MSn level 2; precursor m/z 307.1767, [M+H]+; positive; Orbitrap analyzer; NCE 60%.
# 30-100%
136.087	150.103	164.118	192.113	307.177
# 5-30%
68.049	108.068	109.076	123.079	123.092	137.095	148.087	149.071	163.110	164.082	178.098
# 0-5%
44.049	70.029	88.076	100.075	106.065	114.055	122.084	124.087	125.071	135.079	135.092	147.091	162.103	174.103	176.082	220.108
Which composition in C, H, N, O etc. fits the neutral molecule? C15H22N4O3. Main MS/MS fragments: 192.113 C10H14N3O+; 150.103 C8H12N3+; 136.087 C7H10N3+. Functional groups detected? amide; morpholine; pyrimidine. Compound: 4-(6-ethylpyrimidin-4-yl)-2-(morpholine-4-carbonyl)morpholine. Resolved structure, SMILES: c1(N2CCOC(C(=O)N3CCOCC3)C2)cc(CC)ncn1.
